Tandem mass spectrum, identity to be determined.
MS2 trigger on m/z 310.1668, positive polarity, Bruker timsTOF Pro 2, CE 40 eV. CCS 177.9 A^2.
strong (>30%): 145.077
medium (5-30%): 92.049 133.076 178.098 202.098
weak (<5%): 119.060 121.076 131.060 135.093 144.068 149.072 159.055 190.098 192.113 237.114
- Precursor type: [M+H]+
- Best-fit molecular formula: C17H19N5O
- Give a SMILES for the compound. Cc1cccn2c(CNc3cc(C(=O)N(C)C)ccn3)cnc12
